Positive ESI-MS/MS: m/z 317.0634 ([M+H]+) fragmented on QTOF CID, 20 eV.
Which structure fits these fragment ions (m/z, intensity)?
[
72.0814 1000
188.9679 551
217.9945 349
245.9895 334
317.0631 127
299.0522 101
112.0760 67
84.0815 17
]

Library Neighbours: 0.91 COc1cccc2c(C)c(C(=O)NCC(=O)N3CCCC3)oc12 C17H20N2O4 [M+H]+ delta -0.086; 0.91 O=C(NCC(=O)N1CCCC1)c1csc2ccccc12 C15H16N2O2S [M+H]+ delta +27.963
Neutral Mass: 316.0551
Candidate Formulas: C8H15F2N4O3PS (-2.9 ppm), C12H16N2O4S2 (+3.1 ppm), C9H12ClF3N4O3 (+3.5 ppm), C7H12Cl2F2N8 (+9.9 ppm); 83 CHNOPSFCl formulas within 10 ppm
Formula: C12H16N2O4S2
Smiles: CS(=O)(=O)c1cc(C(=O)NCC(=O)N2CCCC2)cs1
